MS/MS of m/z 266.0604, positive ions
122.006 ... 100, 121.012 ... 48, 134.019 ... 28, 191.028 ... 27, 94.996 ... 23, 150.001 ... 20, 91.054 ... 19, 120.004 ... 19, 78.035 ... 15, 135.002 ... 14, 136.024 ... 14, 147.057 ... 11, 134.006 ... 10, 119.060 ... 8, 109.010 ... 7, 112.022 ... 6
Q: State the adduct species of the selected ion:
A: [M+H]+
Q: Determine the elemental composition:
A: C11H11N3O3S
Q: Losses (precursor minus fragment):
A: C2H5NO2 (glycine) to 191.028
Q: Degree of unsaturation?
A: 8
Q: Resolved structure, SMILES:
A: Cn1cc(C(=O)NCC(=O)O)c(-c2cccs2)n1
Q: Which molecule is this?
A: 2-{[1-methyl-3-(thiophen-2-yl)-1H-pyrazol-4-yl]formamido}acetic acid
Q: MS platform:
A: Bruker timsTOF Pro 2
Q: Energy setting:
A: 60 eV
Q: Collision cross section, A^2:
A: 220.5
